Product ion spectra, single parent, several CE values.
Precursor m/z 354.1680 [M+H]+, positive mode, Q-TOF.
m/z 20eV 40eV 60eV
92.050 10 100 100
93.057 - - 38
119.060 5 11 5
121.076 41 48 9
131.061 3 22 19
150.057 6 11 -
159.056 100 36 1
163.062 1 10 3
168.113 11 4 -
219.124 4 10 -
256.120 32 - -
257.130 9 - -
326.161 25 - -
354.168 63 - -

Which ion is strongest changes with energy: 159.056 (C9H7N2O+) at the low end, 92.050 (C6H6N+) at the high end.
Fragments: 168.113 C8H14N3O+; 159.056 C9H7N2O+; 131.061 C8H7N2+; 121.076 C7H9N2+; 119.060 C7H7N2+; 92.050 C6H6N+
Formula: C17H19N7O2
Smiles: O=C(Nc1cnn(CC2CCCO2)c1)c1cn(Cc2ccccn2)nn1
